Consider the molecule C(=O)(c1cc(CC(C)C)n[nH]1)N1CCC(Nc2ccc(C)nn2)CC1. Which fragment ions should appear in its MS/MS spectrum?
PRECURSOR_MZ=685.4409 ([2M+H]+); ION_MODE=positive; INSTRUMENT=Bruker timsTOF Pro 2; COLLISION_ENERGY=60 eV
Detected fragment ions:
84.0811 57
110.0715 63
122.0720 23
151.0871 494
180.1137 91
193.1455 341
232.1458 39
234.1594 195
260.1511 174
343.2247 999
